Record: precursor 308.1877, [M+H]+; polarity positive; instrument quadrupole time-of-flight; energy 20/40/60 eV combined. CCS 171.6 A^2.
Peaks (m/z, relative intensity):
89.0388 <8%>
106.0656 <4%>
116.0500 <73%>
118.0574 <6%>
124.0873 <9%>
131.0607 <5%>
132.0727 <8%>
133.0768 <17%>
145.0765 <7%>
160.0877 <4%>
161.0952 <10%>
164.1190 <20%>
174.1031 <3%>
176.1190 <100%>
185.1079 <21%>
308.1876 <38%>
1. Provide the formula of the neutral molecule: C18H21N5
2. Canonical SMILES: N1(Cc2ccccc2C#N)CCCC1c1ccc(N(C)C)nn1
